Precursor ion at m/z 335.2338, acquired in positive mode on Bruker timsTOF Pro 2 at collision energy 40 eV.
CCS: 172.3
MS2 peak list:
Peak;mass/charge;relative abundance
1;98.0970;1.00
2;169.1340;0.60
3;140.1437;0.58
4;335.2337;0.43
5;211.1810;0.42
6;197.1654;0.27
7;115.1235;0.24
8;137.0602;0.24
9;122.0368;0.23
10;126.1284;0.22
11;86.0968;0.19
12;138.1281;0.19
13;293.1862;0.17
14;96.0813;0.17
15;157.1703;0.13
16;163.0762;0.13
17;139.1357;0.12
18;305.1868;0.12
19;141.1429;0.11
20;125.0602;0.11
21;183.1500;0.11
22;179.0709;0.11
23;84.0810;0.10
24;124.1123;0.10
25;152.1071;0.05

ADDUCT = [M+H]+
FORMULA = C19H30N2O3
SMILES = COc1ccccc1OCCC(=O)NCC1CCCN(C(C)C)C1
